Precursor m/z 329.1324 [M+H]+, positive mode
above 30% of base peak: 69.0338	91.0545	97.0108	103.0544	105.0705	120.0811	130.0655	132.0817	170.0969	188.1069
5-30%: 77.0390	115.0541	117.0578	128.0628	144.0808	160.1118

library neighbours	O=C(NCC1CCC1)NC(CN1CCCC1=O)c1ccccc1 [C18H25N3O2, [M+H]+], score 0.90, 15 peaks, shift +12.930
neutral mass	328.1245
candidate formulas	C18H17F5 (+0.2 ppm), C18H20N2O2S (+1.8 ppm), C17H22ClFO3 (+3.0 ppm), C15H24ClF3S (+3.6 ppm), C18H17FN2O3 (+8.5 ppm); 60 CHNOPSFCl formulas within 10 ppm
formula	C18H20N2O2S
fragments	120.0811 C8H10N+; 97.0108 C5H5S+; 91.0545 C7H7+
groups	amide; lactam; benzene ring; thiophene
smiles	O=C(Cc1cccs1)NC(CN1CCCC1=O)c1ccccc1
name	N-[2-(2-oxopyrrolidin-1-yl)-1-phenylethyl]-2-(thiophen-2-yl)acetamide
instrument	Bruker timsTOF Pro 2
collision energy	60 eV
ccs	174.5
